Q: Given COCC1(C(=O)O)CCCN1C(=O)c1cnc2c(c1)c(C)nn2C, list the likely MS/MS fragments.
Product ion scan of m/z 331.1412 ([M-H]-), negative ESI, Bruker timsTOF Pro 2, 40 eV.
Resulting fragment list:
        mass        Abund
-------------------------
      80.051           27
      82.066           26
     108.046           33
     146.073          472
     213.077           86
     226.098           44
     227.094          244
     228.112           27
     237.078           64
     237.115           47
     238.085          107
     239.095           29
     240.101           78
     251.094          180
     253.109         1000
     255.124          169
